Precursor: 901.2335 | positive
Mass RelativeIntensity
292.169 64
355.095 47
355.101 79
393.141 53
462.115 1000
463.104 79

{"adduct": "[2M+Na]+", "formula": "C19H25N3O5S2", "instrument": "Bruker timsTOF Pro 2", "collision_energy": "60 eV", "ccs": "290.7"}
